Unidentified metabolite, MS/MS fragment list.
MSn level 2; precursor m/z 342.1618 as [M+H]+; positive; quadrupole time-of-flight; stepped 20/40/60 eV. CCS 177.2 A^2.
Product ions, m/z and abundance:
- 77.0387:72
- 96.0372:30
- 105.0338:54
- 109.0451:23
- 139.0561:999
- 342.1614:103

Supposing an [M+H]+ ion, M works out to 342.1618 - 1.0073 = 341.1545 Da.
44 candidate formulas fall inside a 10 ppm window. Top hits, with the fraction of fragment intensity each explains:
C19H20FN3O2 +1.7 ppm, 100%
C17H19F4N3 +8.8 ppm, 100%
C14H18F3N7 -9.0 ppm, 100%
No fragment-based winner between C19H20FN3O2 and C17H19F4N3; C19H20FN3O2 is assigned (+1.7 ppm, RDBE 11).
Observed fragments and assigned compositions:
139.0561 C8H8FO+, loss of C11H13N3O
105.0338 C7H5O+, loss of C12H16FN3O
77.0387 C6H5+, loss of C13H16FN3O2; phenyl
Annotated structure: 2-({ethyl[(3-fluoro-4-methoxyphenyl)methyl]amino}methyl)-4H-pyrido[1,2-a]pyrimidin-4-one (C19H20FN3O2), CCN(Cc1ccc(OC)c(F)c1)Cc1cc(=O)n2ccccc2n1
